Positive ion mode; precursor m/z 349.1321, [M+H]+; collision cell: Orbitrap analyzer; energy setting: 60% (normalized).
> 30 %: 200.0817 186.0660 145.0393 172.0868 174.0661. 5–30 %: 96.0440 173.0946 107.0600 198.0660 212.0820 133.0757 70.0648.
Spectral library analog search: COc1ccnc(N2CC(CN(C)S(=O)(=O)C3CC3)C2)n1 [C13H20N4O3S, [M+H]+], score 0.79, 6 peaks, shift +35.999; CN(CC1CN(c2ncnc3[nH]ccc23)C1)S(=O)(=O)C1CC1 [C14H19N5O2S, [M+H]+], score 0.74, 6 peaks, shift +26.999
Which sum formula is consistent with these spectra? C16H20N4O3S
Write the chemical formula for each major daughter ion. 200.0817 C11H10N3O+; 186.0660 C10H8N3O+; 174.0661 C9H8N3O+; 172.0868 C10H10N3+; 145.0393 C8H5N2O+
Substructure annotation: sulfonamide, pyridine, pyrimidine
2D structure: CN(CC1CN(c2cc(=O)n3ccccc3n2)C1)S(=O)(=O)C1CC1
